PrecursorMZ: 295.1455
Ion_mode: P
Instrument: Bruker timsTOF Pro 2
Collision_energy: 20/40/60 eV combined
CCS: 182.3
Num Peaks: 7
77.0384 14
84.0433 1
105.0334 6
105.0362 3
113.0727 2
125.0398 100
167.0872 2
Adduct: [M+H]+
Diagnostic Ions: 77.0384 = phenyl
Formula: C15H19FN2O3
Smiles: CC(C)Oc1ccc(CNC(=O)C2CCC(=O)N2)cc1F
